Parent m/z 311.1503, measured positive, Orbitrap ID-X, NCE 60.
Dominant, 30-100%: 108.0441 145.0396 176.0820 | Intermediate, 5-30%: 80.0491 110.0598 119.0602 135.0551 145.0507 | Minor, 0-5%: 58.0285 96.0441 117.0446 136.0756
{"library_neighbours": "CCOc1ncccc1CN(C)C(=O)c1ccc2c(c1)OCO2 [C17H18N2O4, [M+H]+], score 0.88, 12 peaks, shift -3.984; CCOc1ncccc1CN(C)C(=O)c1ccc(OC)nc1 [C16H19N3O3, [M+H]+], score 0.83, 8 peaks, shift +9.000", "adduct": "[M+H]+", "neutral_mass": "310.1430", "candidate_formulas": "C17H18N4O2 (+0.2 ppm), C12H19ClN8 (+2.9 ppm), C11H24Cl2N6 (-3.0 ppm), C16H22O6 (+4.5 ppm); 16 CHNOPSFCl formulas within 5 ppm", "formula": "C17H18N4O2", "fragments": "176.0820 C9H10N3O+, 145.0396 C8H5N2O+, 136.0756 C8H10NO+, 135.0551 C7H7N2O+, 119.0602 C7H7N2+, 110.0598 C6H8NO+, 108.0441 C6H6NO+, 80.0491 C5H6N+", "name": "N-[(2-ETHOXYPYRIDIN-3-YL)METHYL]-N-METHYL-1H-1,3-BENZODIAZOLE-5-CARBOXAMIDE", "smiles": "c1ccnc(OCC)c1CN(C)C(=O)c1ccc2nc[nH]c2c1"}
